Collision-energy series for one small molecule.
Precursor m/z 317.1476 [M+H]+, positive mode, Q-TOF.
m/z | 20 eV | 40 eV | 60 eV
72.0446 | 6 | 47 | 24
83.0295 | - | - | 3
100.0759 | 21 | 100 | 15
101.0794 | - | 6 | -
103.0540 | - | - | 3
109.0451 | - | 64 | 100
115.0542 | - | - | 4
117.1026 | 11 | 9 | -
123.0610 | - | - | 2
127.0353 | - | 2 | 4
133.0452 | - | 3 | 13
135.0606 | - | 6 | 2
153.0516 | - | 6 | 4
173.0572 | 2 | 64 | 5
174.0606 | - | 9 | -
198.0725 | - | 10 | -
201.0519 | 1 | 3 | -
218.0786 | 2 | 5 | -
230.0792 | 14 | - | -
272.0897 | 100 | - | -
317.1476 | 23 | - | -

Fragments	272.0897 C13H13F3NO2+; 230.0792 C11H11F3NO+; 198.0725 C10H10F2NO+; 173.0572 C9H8F3+; 133.0452 C9H6F+; 117.1026 C5H13N2O+; 100.0759 C5H10NO+; 72.0446 C3H6NO+
Formula	C15H19F3N2O2
Smiles	CN(C)C(=O)CCNC(=O)CC(c1ccccc1)C(F)(F)F
